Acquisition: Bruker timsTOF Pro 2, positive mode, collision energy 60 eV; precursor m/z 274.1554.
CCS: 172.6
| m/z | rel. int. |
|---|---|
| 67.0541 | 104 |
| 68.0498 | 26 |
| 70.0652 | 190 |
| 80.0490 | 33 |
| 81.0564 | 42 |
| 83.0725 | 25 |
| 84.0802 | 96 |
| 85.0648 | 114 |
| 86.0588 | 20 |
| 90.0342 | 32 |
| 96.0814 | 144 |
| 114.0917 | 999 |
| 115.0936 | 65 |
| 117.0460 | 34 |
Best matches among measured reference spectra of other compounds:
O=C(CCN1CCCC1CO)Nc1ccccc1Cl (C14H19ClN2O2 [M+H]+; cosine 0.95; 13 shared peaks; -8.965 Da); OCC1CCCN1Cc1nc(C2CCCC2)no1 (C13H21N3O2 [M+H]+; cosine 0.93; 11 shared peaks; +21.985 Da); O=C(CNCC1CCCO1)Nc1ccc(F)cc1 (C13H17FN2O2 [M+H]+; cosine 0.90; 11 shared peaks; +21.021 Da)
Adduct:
[M+H]+
Formula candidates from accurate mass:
C7H21ClFN7O (+0.4 ppm), C15H19N3O2 (+1.5 ppm), C12H20FN3O3 (-2.7 ppm), C10H20ClN7 (+4.6 ppm); 12 CHNOPSFCl formulas within 10 ppm
Deduce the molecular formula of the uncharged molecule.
C15H19N3O2
Assigned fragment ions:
114.0917 C6H12NO+; 96.0814 C6H10N+; 70.0652 C4H8N+
Diagnostic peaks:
70.0652 = pyrrolinium (proline/pyrrolidine immonium)
Best-matching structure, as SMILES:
N#Cc1ccc(NC(=O)CCN2CCCC2CO)cc1
